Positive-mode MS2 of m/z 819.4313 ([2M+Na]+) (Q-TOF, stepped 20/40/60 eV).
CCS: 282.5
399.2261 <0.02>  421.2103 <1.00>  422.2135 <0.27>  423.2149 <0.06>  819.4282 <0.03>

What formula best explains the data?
C23H30N2O4
Can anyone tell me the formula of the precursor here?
C46H60N4NaO8+
Which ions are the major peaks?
421.2103 C23H30N2NaO4+
